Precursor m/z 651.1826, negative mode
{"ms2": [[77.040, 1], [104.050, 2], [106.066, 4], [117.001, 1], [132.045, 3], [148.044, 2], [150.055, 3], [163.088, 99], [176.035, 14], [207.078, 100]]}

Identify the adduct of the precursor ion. [2M-H]-. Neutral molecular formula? C14H18N2O5S. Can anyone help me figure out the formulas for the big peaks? 207.078 C10H11N2O3-; 163.088 C9H11N2O-; 132.045 C8H6NO-; 106.066 C7H8N-. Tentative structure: C1(N(C)C(=O)NCc2cccc(C(=O)O)c2)CCS(=O)(=O)C1. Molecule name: 3-({[(1,1-dioxo-1lambda6-thiolan-3-yl)(methyl)carbamoyl]amino}methyl)benzoic acid. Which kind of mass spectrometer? Bruker timsTOF Pro 2. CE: 60 eV. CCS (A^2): 246.3.
